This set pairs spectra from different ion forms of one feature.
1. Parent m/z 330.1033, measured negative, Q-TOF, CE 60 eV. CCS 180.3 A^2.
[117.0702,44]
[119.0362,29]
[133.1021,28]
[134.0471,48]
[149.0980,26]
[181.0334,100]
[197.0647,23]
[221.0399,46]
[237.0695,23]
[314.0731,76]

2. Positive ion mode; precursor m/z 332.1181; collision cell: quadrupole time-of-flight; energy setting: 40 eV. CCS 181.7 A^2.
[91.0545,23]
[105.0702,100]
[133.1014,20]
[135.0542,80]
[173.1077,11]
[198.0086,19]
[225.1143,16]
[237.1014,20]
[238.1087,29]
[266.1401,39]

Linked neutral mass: 331.1106 from 330.1033 as [M-H]-, 331.1108 from 332.1181 as [M+H]+
formula: C15H17N5O2S
fragments: from the [M-H]- precursor, 314.0731 C14H12N5O2S-; 181.0334 C9H9O2S-; 134.0471 C5H4N5-; 119.0362 C5H3N4-; 117.0702 C9H9-
smiles: N(c1nc2cnccn2n1)S(=O)(=O)c1ccc(CC)c(CC)c1
